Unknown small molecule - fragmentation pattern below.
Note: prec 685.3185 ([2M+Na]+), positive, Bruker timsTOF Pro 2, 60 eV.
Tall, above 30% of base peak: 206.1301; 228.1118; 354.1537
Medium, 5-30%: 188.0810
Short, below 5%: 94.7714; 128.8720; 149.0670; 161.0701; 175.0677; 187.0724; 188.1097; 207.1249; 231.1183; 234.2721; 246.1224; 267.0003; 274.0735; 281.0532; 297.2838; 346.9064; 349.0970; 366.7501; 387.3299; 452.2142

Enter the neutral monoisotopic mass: 331.1644
Empirical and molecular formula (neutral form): C16H21N5O3
Ring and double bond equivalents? 9
Functional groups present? amide, tertiary amine
Putative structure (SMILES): CCC(C(=O)Nc1cc(C)on1)N1CCc2nn(C)c(=O)cc2C1
